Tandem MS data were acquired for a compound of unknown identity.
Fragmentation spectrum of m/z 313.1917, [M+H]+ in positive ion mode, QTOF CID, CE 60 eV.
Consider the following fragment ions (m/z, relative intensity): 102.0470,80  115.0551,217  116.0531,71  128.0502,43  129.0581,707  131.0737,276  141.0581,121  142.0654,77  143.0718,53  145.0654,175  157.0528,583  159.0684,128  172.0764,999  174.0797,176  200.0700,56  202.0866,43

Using [M+H]+, the arithmetic 313.1917 - 1.0073 gives 312.1844 Da for M.
Candidates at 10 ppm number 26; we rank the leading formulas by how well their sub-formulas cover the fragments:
C19H24N2O2 +2.1 ppm, 97%
C12H21FN8O +7.0 ppm, 67%
C14H25ClN6 +4.8 ppm, 66%
C10H26FN6O2P +1.7 ppm, 60%
C9H22F2N8O2 +3.3 ppm, 43%
Fragment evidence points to C19H24N2O2; deviation +2.1 ppm, 9 rings plus double bonds.
Assign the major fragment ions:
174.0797 C10H10N2O+, loss of C9H15O
172.0764 C11H10NO+, loss of C8H15NO
159.0684 C10H9NO+, loss of C9H16NO
157.0528 C10H7NO+, loss of C9H18NO
141.0581 C10H7N+, loss of C9H18NO2
131.0737 C9H9N+, loss of C10H16NO2
129.0581 C9H7N+, loss of C10H18NO2
Interpreted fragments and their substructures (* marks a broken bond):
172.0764 *c1cc2cc(OC)ccc2nc1C
141.0581 *c1ccc2nc(C)c(*)cc2c1
Match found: C19H24N2O2 / COc1ccc2nc(C)c(C(=O)NC3CCC(C)CC3)cc2c1
